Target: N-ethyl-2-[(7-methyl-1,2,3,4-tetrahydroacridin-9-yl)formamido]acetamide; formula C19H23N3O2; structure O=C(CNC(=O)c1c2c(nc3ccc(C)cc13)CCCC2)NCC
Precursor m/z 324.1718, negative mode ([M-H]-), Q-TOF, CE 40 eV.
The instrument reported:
196.1134:999 194.0957:72 127.0516:217 99.0574:23
CCS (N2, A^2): 184.8
